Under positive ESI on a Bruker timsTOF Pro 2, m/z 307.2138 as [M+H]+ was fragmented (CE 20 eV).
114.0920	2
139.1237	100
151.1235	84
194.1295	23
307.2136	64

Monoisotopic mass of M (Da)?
306.2056
Which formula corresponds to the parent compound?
C16H26N4O2
Structure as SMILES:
CCc1nn(C)c(CC)c1CNC(=O)NC1CC2CCC1O2
